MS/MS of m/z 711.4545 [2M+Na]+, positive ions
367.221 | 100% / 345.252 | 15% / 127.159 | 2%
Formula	C18H28N6O
Fragments	367.221 C18H28N6NaO+
Instrument	Bruker timsTOF Pro 2
Collision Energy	20/40/60 eV combined
Ccs	257.5
